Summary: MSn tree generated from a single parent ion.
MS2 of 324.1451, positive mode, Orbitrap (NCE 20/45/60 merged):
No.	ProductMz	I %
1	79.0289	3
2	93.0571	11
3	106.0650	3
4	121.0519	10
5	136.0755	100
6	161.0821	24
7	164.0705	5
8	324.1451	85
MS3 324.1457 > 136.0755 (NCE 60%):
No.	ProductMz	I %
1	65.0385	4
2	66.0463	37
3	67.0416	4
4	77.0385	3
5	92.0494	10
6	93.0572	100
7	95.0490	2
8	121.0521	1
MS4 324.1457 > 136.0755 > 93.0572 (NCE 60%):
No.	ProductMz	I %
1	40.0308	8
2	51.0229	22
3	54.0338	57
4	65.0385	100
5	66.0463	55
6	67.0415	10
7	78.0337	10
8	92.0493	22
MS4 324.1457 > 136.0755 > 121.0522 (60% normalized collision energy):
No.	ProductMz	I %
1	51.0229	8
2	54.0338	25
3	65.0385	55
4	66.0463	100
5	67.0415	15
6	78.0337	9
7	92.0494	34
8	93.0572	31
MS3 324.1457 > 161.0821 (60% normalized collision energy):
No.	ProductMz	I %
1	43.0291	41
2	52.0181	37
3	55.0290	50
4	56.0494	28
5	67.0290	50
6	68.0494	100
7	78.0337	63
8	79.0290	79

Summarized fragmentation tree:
C17H18N5O2+ -(C9H8N4O)-> C8H10NO+ -(C2H3O)-> C6H7N+
C17H18N5O2+ -(C9H8N4O)-> C8H10NO+ -(CH3)-> C7H7NO+
C17H18N5O2+ -(C9H9NO2)-> C8H9N4+
- Which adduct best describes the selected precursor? [M+H]+
- Formula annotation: C17H17N5O2
- In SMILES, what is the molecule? COc1ccc(NC(=O)c2ccc3nnc(C4CC4)n3n2)c(C)c1
- Name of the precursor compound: 3-cyclopropyl-N-(4-methoxy-2-methylphenyl)-[1,2,4]triazolo[4,3-b]pyridazine-6-carboxamide
